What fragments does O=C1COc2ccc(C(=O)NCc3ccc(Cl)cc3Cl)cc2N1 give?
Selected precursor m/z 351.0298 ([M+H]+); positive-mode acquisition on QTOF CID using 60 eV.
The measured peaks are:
strong (>30%): 123.000 [C7H4Cl+] 158.977 [C7H5Cl2+]
medium (5-30%): 89.039 [C7H5+] 99.000 124.007 [C7H5Cl+]
weak (<5%): 132.961 148.039 [C8H6NO2+] 176.035 [C9H6NO3+]
